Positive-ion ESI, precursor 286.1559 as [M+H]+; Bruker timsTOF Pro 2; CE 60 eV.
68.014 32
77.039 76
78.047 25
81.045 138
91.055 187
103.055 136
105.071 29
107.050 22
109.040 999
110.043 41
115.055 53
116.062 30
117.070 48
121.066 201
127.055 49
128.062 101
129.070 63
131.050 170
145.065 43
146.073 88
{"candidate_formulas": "C9H19N9S (+0.7 ppm), C14H24NO3P (-2.7 ppm), C16H19N3O2 (+3.1 ppm), C9H16FN9O (+8.6 ppm), C13H23N3O2S (-8.7 ppm); 20 CHNOPSFCl formulas within 10 ppm", "formula": "C16H19N3O2", "name": "4-[2-(4-methoxyphenyl)pyrrolidine-1-carbonyl]-5-methyl-1H-imidazole", "smiles": "COc1ccc(C2CCCN2C(=O)c2nc[nH]c2C)cc1"}
